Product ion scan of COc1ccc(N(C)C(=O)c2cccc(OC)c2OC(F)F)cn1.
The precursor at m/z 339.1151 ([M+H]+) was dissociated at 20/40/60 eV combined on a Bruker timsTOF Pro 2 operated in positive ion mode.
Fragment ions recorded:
[339.116, 100] | [169.078, 82] | [214.068, 23] | [319.109, 17] | [201.037, 15] | [137.071, 13] |
[151.041, 11] | [138.012, 10] | [119.013, 7] | [153.046, 7] | [154.053, 7] | [164.071, 6] |
[110.017, 6] | [194.061, 5] | [149.048, 5] | [153.035, 4] | [77.038, 4]
